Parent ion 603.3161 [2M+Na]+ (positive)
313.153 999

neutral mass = 290.1630
formula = C16H22N2O3
precursor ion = C32H44N4NaO6+
instrument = Bruker timsTOF Pro 2
collision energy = 20/40/60 eV combined
ccs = 238.5
